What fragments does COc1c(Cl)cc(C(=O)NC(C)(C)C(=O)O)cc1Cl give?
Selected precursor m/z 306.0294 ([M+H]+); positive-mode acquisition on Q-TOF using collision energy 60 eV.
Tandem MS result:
strong (>30%): 75.023 96.984 108.985 [C6H2Cl+] 111.000 [C6H4Cl+] 112.007 [C6H5Cl+] 144.961 [C6H3Cl2+] 159.948 [C6H2Cl2O+]
medium (5-30%): 74.015
